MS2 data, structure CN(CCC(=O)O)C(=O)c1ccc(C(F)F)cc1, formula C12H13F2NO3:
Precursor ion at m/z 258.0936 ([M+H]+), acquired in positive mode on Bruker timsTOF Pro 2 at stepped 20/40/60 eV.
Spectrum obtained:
dominant [> 30 %]: 127.0357, 155.0311
intermediate [5–30 %]: 101.0202, 107.0294, 198.0728, 240.0833
minor [≤ 5 %]: 77.0391
Ion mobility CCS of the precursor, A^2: 156.2
